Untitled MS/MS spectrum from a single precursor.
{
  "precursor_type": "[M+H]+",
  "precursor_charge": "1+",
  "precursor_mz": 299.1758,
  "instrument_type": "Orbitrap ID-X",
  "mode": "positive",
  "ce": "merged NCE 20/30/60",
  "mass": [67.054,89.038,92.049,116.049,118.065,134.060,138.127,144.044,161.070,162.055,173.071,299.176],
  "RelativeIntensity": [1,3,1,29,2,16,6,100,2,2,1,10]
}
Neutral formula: C18H22N2O2
Structural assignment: O=C(NCC1CCOC2(CCC2)C1)c1cc2ccccn2c1
